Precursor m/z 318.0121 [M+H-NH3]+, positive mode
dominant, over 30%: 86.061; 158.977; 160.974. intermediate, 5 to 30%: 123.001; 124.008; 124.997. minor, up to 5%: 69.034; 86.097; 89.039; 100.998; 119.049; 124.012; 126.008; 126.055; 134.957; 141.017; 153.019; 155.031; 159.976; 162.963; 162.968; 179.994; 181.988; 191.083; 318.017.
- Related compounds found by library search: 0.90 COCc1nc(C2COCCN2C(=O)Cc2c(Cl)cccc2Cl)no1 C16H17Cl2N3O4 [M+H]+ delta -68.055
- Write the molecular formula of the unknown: C13H16Cl2N2O2S
- Compound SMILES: NC(=O)CCCNC(=O)CSCc1ccc(Cl)cc1Cl
- Which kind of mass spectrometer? Bruker timsTOF Pro 2
- Energy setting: stepped 20/40/60 eV
- Collision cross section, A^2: 159.0
